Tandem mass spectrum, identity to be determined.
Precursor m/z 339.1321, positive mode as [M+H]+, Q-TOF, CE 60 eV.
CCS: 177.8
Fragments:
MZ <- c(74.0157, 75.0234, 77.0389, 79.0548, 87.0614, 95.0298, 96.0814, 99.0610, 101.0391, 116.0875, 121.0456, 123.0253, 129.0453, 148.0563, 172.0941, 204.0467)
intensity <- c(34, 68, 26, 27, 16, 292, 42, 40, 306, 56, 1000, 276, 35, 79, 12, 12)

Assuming [M+H]+, subtracting the adduct gives 339.1321 - 1.0073 = 338.1248 Da for the neutral.
For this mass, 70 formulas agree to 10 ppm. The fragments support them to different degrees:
C12H15FN8O3 -0.9 ppm, 100%
C17H17F3N2O2 +1.8 ppm, 100%
C20H16F2N2O +5.2 ppm, 100%
In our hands C17H17F3N2O2 and C12H15FN8O3 covered the product ions equally; we went with C17H17F3N2O2 (+1.8 ppm, RDBE 9).
Consistent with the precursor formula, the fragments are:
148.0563 C6H8F2NO+, loss of C11H10FNO
129.0453 C8H5N2+, loss of C9H13F3O2
116.0875 C6H11FN+, loss of C11H7F2NO2
99.0610 C6H8F+, loss of C11H10F2N2O2
96.0814 C6H10N+, loss of C11H8F3NO2
75.0234 C6H3+, loss of C11H15F3N2O2
Bond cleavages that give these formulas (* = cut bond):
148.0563 *C(=O)N1CCC(F)(F)C(*)C1
75.0234 *c1ccc(*)cc1
Pretty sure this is CC1CN(C(=O)Cc2coc(-c3ccc(F)cc3)n2)CCC1(F)F - formula checks out as C17H17F3N2O2.
